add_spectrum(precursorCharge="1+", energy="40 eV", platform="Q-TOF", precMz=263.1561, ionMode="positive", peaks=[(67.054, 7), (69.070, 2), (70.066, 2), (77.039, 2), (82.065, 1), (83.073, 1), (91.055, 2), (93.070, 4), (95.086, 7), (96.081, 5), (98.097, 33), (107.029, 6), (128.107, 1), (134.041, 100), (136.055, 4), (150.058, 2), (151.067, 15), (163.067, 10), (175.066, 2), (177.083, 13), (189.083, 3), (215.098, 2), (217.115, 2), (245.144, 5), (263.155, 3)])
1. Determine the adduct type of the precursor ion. [M+H]+
2. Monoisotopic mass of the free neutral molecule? 262.1481
3. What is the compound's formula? C15H19FN2O
4. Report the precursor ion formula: C15H20FN2O+
5. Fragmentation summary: 177.083 C10H10FN2+, 163.067 C9H8FN2+, 151.067 C8H8FN2+, 134.041 C8H5FN+, 98.097 C6H12N+
6. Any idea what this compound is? 4-fluoro-2-{[2-(hydroxymethyl)-3-methylpiperidin-1-yl]methyl}benzonitrile
7. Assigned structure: CC1CCCN(Cc2cc(F)ccc2C#N)C1CO
